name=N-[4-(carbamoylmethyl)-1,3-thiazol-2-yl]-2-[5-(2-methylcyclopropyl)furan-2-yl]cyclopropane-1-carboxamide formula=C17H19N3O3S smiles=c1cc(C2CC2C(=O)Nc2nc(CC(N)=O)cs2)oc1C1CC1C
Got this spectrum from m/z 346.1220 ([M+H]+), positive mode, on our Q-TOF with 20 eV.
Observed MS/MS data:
M/Z:
133.1021; 141.0126; 147.0449; 158.0393; 161.0605; 161.0972; 179.0277; 184.0174; 189.0921; 207.0237; 224.0497; 273.1070; 301.1016; 328.1120; 329.0950; 346.1231
rel_int:
44; 41; 35; 482; 33; 504; 90; 37; 999; 36; 919; 41; 207; 47; 114; 687
annotation:
C10H13+; C5H5N2OS+; C9H7O2+; C5H8N3OS+; C10H9O2+; C11H13O+; C8H7N2OS+; C6H6N3O2S+; C12H13O2+; -; -; C15H17N2OS+; C16H17N2O2S+; C17H18N3O2S+; C17H17N2O3S+; C17H20N3O3S+
